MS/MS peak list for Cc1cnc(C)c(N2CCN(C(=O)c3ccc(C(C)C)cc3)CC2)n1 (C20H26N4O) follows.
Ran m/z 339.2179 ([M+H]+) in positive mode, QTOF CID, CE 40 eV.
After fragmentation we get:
(147.0811 100); (91.0551 8); (119.0862 7); (216.1394 6); (109.0769 5); (150.1034 2)
Collision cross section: 182.7
